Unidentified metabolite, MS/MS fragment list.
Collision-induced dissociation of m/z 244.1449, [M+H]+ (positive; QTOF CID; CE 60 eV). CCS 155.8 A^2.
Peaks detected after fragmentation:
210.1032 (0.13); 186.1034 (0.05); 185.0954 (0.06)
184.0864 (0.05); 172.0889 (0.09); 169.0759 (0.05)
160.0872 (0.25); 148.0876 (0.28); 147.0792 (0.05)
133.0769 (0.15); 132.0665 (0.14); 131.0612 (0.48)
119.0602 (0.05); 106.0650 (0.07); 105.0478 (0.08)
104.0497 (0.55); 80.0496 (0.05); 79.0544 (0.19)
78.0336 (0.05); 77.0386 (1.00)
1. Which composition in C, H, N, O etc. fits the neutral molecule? C14H17N3O
2. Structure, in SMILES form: Cc1cc(C)c(C#N)c(NC2CC3CCC2O3)n1
